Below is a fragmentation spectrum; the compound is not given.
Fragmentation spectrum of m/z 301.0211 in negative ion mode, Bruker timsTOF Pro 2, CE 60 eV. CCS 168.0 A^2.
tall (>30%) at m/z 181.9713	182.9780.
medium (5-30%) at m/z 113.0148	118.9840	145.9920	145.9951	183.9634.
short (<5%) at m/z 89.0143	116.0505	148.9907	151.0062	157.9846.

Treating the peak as [M-H]- leaves a neutral of 301.0211 + 1.0073 = 302.0284 Da.
Mass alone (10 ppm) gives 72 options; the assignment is C15H11ClN2OS, error +1.0 ppm, RDBE 11.
So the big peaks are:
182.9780 C7H4ClN2S-, loss of C8H6O
181.9713 C7H3ClN2S-, loss of C8H7O
145.9951 C7H2N2S-, loss of C8H8ClO
116.0505 C8H6N-, loss of C7H4ClNOS
ID: Cc1ccccc1C(=O)Nc1nc2ccc(Cl)cc2s1  FORMULA: C15H11ClN2OS
